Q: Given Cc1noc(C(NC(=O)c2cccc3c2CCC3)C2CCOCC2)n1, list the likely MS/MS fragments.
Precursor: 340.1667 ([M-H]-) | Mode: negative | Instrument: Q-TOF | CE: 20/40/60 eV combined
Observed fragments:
108.0449	2	C6H6NO-
110.0610	3	C6H8NO-
117.0705	9	C9H9-
160.0768	72	C10H10NO-
170.0605	3	C11H8NO-
185.0743	3
256.1321	16	C16H18NO2-
299.1406	93	C17H19N2O3-
340.1660	100	C19H22N3O3-
CCS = 190.3
